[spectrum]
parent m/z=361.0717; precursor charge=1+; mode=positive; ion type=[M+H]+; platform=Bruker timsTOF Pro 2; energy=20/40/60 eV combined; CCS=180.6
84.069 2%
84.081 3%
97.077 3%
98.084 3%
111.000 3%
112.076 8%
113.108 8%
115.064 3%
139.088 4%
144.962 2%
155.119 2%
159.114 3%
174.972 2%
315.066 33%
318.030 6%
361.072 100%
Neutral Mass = 360.0644
Fragments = 318.030 C13H14Cl2NO4+, 315.066 C14H17Cl2N2O2+, 139.088 C7H11N2O+, 113.108 C6H13N2+, 112.076 C6H10NO+
Neutral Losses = CH2O2 (formic acid (or H2O + CO)) to 315.066
Formula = C15H18Cl2N2O4
Name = 2-{4-[2-(2,4-dichlorophenoxy)acetyl]piperazin-1-yl}propanoic acid
Smiles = c1cc(OCC(=O)N2CCN(C(C)C(=O)O)CC2)c(Cl)cc1Cl
